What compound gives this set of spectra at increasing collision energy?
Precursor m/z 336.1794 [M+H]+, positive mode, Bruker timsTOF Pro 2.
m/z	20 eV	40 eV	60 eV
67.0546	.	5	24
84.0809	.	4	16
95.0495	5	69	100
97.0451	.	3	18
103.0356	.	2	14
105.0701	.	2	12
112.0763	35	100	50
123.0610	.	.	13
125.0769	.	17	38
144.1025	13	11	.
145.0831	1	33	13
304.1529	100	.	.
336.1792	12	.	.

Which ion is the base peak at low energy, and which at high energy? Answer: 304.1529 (C15H21F3NO2+) and 95.0495 (C6H7O+), respectively.
1. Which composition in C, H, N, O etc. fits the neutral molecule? C16H24F3NO3
2. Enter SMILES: COC(=O)C1CCCC1NC(=O)CC1CCC(C(F)(F)F)CC1
